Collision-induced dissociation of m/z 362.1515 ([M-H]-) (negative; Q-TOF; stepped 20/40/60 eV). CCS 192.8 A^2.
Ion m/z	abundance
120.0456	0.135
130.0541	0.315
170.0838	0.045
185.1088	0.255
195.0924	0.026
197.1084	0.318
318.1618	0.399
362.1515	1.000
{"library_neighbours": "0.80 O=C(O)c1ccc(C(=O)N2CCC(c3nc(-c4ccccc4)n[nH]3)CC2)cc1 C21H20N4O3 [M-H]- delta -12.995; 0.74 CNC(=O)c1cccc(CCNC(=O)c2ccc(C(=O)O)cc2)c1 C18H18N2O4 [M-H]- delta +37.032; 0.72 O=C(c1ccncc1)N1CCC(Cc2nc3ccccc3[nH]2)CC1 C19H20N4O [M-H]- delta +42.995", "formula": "C21H21N3O3", "rdbe": "13", "smiles": "C1CC(Cc2nc3ccccc3[nH]2)CCN1C(=O)c1ccc(C(=O)O)cc1"}
